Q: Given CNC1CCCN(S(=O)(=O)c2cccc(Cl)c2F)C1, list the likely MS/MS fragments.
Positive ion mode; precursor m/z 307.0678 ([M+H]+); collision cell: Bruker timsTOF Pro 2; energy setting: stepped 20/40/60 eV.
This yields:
1) 276.027(100)
2) 128.990(57)
3) 307.068(56)
4) 192.953(37)
5) 156.997(20)
6) 221.979(15)
7) 108.984(13)
8) 144.986(2)
9) 82.065(2)
10) 83.073(2)
